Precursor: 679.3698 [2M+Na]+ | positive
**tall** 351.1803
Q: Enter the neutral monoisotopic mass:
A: 328.1899
Q: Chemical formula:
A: C18H24N4O2
Q: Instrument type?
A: Bruker timsTOF Pro 2
Q: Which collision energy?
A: stepped 20/40/60 eV
Q: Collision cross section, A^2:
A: 254.9
